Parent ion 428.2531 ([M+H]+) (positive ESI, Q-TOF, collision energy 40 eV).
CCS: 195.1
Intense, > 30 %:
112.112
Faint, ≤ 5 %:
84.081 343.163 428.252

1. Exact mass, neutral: 427.2447
2. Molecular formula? C22H32F3N3O2
3. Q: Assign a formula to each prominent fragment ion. 112.112 C7H14N+, 84.081 C5H10N+
4. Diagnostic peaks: 84.081 = tetrahydropyridinium (piperidine type)
5. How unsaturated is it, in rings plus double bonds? 7
6. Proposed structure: CCN1CCC(N2CCC(C(=O)NCCc3ccc(OC(F)(F)F)cc3)CC2)CC1
7. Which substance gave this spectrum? 1'-ethyl-N-{2-[4-(trifluoromethoxy)phenyl]ethyl}-[1,4'-bipiperidine]-4-carboxamide
